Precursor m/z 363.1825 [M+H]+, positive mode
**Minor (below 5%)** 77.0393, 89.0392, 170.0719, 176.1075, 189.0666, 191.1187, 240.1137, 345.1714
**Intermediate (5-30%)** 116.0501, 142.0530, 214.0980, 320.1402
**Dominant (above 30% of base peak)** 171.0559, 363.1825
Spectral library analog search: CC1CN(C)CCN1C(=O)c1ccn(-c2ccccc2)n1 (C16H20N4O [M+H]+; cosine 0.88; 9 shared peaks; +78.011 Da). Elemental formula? C21H22N4O2. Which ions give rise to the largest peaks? 171.0559 C10H7N2O+; 142.0530 C9H6N2+; 116.0501 C8H6N+. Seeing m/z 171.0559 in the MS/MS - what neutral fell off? C11H16N2O. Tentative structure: COc1cccc(N2CCN(C(=O)c3ccn(-c4ccccc4)n3)CC2)c1. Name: 1-(3-methoxyphenyl)-4-(1-phenyl-1H-pyrazole-3-carbonyl)piperazine. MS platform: Bruker timsTOF Pro 2. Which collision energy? stepped 20/40/60 eV. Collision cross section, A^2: 194.8.
